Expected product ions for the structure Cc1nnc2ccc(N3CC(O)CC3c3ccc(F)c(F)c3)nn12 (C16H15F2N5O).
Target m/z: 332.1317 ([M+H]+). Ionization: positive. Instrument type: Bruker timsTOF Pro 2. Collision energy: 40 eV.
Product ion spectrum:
BIG PEAKS at m/z 135.0671 [C6H7N4+]	192.0885 [C8H10N5O+]	332.1331 [C16H16F2N5O+].
MID-SIZE PEAKS at m/z 163.0858	180.0625 [C10H8F2N+]	314.1217 [C16H14F2N5+].
SMALL PEAKS at m/z 95.0482	127.0363 [C7H5F2+]	133.0457	134.0595	153.0517 [C9H7F2+]	160.0569	162.0783	165.0520 [C10H7F2+]	205.0580	247.0801.
